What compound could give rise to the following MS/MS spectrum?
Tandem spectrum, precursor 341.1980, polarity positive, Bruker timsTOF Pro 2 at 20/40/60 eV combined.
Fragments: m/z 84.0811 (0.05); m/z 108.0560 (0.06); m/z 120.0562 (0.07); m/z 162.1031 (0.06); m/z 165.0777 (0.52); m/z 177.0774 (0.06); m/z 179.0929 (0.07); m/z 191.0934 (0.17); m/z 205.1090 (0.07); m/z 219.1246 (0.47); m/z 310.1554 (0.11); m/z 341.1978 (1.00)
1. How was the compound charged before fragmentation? [M+H]+
2. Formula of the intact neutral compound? C19H24N4O2
3. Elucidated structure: CNC(=O)c1ccc(N2CCC(Oc3cc(C)ccc3C)CC2)nn1
